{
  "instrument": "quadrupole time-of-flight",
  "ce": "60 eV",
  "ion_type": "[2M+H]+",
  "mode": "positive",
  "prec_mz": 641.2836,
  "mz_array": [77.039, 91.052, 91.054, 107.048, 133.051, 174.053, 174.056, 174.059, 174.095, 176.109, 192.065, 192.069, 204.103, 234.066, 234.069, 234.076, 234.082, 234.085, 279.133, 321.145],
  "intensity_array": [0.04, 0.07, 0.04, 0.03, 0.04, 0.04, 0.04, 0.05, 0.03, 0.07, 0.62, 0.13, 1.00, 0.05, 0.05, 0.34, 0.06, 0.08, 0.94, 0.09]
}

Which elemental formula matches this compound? C16H20N2O5. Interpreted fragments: 279.133 C14H19N2O4+; 204.103 C12H14NO2+; 192.065 C10H10NO3+. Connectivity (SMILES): N(Cc1ccc(C(=O)N2CCOCC2)cc1)C(=O)COC(C)=O.
